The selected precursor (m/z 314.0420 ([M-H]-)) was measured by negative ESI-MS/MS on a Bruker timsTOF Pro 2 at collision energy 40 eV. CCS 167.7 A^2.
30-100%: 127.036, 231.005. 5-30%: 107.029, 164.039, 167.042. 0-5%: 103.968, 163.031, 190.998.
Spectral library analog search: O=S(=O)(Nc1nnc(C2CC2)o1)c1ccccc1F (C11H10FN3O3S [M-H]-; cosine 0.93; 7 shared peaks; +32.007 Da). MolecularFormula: C12H11F2N3O3S. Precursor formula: C12H10F2N3O3S-. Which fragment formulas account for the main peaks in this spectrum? 190.998 C7H5F2O2S-; 127.036 C7H5F2-; 107.029 C7H4F-. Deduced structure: Cc1cc(F)c(S(=O)(=O)Nc2nnc(C3CC3)o2)cc1F.
